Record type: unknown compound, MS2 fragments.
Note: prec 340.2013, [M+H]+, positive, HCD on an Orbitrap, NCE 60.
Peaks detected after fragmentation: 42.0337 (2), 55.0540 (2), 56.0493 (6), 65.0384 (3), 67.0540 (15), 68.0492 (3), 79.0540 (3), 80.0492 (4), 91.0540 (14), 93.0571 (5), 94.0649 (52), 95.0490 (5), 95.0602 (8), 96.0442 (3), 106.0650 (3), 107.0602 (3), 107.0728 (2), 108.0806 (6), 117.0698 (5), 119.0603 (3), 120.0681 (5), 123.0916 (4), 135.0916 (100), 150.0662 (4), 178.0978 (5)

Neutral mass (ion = [M+H]+): 340.2013 - 1.0073 = 339.1940 Da.
14 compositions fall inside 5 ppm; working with C20H25N3O2 (-1.9 ppm; RDBE 10).
How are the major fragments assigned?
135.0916 C8H11N2+, loss of C12H15NO2
117.0698 C9H9+, loss of C11H17N3O2
95.0602 C5H7N2+, loss of C15H19NO2
94.0649 C6H8N+, loss of C14H18N2O2
91.0540 C7H7+, loss of C13H19N3O2; benzyl/tropylium
67.0540 C5H7+, loss of C15H19N3O2
56.0493 C3H6N+, loss of C17H20N2O2
Assign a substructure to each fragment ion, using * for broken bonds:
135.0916 *Cc1cc(C2CC2)nn1C
95.0602 *Cc1cc(*)nn1C
91.0540 *C(*)c1ccccc1
Pretty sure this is Cn1nc(C2CC2)cc1CNC(=O)C1CCCOC1c1ccccc1 - formula checks out as C20H25N3O2.
